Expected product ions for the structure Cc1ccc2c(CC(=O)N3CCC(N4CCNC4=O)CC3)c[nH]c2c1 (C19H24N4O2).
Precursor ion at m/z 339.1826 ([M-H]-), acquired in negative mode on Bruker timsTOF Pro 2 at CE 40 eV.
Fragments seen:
HIGH [above 30% of base peak]: 142.0666; 282.1616; 339.1837. MID [5-30%]: 85.0401; 144.0819; 168.1145; 170.0601; 171.0688; 296.1772; 311.1886.
